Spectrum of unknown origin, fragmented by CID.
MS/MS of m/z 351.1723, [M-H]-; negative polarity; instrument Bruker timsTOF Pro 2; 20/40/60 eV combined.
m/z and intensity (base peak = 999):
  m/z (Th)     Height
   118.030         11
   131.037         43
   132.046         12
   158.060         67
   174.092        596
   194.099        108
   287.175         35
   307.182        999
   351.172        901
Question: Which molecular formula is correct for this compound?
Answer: C18H25FN2O4
Question: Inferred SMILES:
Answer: CC(C)CC(=O)Nc1ccc(C(=O)NC(CC(C)C)C(=O)O)cc1F
